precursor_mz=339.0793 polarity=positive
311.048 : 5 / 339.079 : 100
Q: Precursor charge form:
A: [M+H]+
Q: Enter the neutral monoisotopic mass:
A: 338.0725
Q: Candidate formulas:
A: C13H21Cl2N2O2P (+0.8 ppm), C18H14N2O3S (-1.4 ppm), C11H17ClFN4O3P (+2.8 ppm), C11H20ClN4O2PS (-3.8 ppm), C12H20Cl2N4OS (-4.3 ppm); 53 CHNOPSFCl formulas within 5 ppm
Q: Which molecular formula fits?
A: C18H14N2O3S
Q: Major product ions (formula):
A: 311.048 C16H11N2O3S+
Q: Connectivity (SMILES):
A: O=C(Nc1ccc(-c2nc3ccccc3s2)cc1)C1=COCCO1
Q: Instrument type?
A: Orbitrap ID-X
Q: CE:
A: NCE 20%
